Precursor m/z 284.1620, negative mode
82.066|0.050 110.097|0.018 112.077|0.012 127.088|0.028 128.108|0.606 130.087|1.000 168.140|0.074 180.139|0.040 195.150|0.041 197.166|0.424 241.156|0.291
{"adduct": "[M-H]-", "candidate_formulas": "C13H23N3O4 (+1.5 ppm), C11H20FN7O (-7.2 ppm), C12H26F2NO2P (+8.3 ppm); 12 CHNOPSFCl formulas within 10 ppm", "formula": "C13H23N3O4", "smiles": "CC(C)CC(NC(=O)C1CCCN(C(N)=O)C1)C(=O)O", "instrument": "Bruker timsTOF Pro 2", "collision_energy": "40 eV", "ccs": "169.7"}
